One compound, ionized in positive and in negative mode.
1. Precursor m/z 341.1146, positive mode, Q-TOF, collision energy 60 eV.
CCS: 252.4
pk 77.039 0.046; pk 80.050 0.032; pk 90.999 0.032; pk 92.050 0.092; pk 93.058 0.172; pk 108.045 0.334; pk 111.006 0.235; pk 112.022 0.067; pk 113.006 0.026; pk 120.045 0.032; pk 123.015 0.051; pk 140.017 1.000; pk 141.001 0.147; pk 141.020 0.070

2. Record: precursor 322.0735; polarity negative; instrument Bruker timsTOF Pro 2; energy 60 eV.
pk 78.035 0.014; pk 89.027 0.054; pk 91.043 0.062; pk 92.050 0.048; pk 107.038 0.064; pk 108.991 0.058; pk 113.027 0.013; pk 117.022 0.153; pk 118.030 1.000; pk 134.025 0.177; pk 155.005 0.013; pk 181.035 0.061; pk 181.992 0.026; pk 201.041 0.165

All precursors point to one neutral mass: 323.0808 from 341.1146 as [M+NH4]+; 323.0808 from 322.0735 as [M-H]-.
1. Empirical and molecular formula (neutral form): C13H16F3NO3S
2. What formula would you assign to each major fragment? from the [M+NH4]+ precursor, 140.017 C6H6NOS+; 112.022 C5H6NS+; 111.006 C3H2F3O+; 93.058 C6H7N+; 92.050 C6H6N+
3. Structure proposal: CC(C)(C)S(=O)(=O)c1ccc(NC(=O)CC(F)(F)F)cc1
